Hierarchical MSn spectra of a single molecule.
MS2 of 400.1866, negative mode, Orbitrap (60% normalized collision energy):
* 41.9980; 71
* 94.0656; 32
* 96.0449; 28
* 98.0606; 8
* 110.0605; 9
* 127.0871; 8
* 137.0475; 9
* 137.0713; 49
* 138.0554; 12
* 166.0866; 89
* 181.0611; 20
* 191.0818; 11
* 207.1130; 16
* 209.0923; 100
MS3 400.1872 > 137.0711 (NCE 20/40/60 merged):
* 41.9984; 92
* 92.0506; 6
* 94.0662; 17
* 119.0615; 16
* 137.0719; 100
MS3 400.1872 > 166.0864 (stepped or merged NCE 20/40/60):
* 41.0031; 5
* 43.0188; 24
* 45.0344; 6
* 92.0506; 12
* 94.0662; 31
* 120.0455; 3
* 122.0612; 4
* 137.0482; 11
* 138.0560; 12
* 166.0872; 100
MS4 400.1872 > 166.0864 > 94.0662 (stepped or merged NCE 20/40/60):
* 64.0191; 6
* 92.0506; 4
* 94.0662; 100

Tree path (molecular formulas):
C21H26N3O5- -(C14H17NO4)-> C7H9N2O-
C21H26N3O5- -(C12H14N2O3)-> C9H12NO2- -(C3H4O2)-> C6H8N-
Q: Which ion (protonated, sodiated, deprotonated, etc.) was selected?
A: [M-H]-
Q: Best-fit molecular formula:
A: C21H27N3O5
Q: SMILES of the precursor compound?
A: CCOC(=O)c1c(C)[nH]c(C(=O)N2CCCC(C(=O)NCc3ccco3)C2)c1C
Q: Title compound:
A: ETHYL 5-(3-{[(FURAN-2-YL)METHYL]CARBAMOYL}PIPERIDINE-1-CARBONYL)-2,4-DIMETHYL-1H-PYRROLE-3-CARBOXYLATE
